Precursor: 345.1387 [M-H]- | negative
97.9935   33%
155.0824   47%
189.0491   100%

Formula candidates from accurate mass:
C14H26ClF3N2S (+0.7 ppm), C9H26N6O4S2 (+0.8 ppm), C17H22N4O2S (-1.1 ppm), C19H23ClN2O2 (+3.4 ppm), C11H27ClN4O4S (+5.3 ppm); 70 CHNOPSFCl formulas within 10 ppm
Anyone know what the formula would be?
C17H22N4O2S
2D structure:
CNC(=O)C(C)(C)CNC(=O)Nc1nc(Cc2ccccc2)cs1
Instrument:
Bruker timsTOF Pro 2
Collision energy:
stepped 20/40/60 eV
Collision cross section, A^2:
202.0
